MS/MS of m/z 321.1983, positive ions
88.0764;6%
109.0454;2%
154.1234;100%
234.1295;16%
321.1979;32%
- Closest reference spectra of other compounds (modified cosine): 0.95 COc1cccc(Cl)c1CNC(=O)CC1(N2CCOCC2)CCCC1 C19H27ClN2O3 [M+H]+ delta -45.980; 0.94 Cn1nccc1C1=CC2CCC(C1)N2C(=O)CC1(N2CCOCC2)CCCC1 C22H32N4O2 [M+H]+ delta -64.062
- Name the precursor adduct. [M+H]+
- What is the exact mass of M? 320.1900
- Candidate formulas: C11H25FN8S (+1.0 ppm), C17H30ClFO2 (-2.5 ppm), C18H25FN2O2 (+3.2 ppm), C13H25F5N2O (+7.2 ppm), C17H33ClOS (-9.5 ppm); 21 CHNOPSFCl formulas within 10 ppm
- What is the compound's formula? C18H25FN2O2
- Can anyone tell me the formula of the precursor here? C18H26FN2O2+
- Neutral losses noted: C4H9NO (morpholine) to 234.1295
- What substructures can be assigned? amide, tertiary amine, benzene ring, morpholine, aryl fluoride
- Compound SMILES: O=C(CC1(N2CCOCC2)CCCC1)NCc1ccc(F)cc1
- Instrument: Bruker timsTOF Pro 2
- Which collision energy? 20 eV
- Collision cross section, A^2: 178.3
